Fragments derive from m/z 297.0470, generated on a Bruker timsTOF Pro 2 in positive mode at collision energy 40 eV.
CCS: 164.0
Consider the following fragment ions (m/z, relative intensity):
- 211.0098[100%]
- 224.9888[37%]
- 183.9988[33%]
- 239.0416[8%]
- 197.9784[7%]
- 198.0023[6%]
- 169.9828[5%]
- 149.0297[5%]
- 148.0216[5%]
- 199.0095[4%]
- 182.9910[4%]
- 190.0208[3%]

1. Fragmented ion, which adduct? [M+H]+
2. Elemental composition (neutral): C13H13ClN2O2S
3. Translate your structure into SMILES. Cc1ccc(Cl)c2sc(NC(=O)C3(C)COC3)nc12
